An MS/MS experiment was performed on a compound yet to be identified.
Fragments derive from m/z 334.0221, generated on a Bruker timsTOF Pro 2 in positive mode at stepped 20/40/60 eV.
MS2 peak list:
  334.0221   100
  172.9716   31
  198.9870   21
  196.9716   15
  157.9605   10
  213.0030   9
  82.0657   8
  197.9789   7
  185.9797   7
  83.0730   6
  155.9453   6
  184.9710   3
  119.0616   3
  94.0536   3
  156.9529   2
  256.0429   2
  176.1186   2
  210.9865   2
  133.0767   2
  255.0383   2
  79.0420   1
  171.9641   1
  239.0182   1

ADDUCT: [M+H]+
FORMULA: C11H16BrN3O2S
SMILES: CC1CN(c2ncccc2Br)CCN1S(C)(=O)=O
